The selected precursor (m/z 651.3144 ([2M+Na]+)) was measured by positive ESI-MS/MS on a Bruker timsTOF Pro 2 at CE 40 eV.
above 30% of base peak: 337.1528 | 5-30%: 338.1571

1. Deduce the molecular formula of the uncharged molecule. C18H22N2O3
2. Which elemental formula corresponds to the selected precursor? C36H44N4NaO6+
3. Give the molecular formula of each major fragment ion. 337.1528 C18H22N2NaO3+
4. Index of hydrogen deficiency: 9
